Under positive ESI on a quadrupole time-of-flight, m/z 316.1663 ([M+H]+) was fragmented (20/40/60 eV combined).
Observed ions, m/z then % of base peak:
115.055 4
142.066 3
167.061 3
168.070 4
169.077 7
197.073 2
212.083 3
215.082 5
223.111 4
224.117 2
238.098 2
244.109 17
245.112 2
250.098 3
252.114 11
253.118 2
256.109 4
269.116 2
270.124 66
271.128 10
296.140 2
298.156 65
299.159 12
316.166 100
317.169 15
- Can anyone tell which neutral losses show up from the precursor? H2O (water) to 298.156
- what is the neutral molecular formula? C17H21N3O3
- Groups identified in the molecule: alcohol; aniline nitrogen; benzene ring; piperidine; pyrimidine
- What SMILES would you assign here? c1nc(N2CCCC(O)C2)ncc1-c1ccc(CO)c(CO)c1
